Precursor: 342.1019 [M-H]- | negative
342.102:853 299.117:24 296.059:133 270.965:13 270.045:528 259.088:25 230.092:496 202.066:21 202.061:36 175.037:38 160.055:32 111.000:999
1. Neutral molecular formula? C18H18ClN3O2
2. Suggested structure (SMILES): NC(=O)c1ccc(N2CCCC2)c(NC(=O)c2ccc(Cl)cc2)c1
3. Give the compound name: 3-(4-chlorobenzamido)-4-(pyrrolidin-1-yl)benzamide
4. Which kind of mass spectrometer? Bruker timsTOF Pro 2
5. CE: 40 eV
6. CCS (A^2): 185.1
